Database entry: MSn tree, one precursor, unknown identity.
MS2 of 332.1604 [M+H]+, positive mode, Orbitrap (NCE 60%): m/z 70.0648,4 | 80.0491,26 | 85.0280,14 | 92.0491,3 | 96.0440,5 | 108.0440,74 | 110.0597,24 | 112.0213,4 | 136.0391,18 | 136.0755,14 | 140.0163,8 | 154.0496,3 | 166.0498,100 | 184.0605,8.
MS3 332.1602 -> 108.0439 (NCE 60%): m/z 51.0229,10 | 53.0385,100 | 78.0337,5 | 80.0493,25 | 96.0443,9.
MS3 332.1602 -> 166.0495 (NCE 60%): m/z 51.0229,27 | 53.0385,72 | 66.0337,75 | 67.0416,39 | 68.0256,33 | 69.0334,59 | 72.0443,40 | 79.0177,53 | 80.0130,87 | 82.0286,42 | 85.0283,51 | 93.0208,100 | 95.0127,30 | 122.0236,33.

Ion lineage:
C17H22N3O4+ -(C11H16N2O3)-> C6H6NO+
C17H22N3O4+ -(C9H14N2O)-> C8H8NO3+
FORMULA: C17H21N3O4
SMILES: CCOc1ncccc1CN(C)C(=O)c1ccc(OC)nc1OC
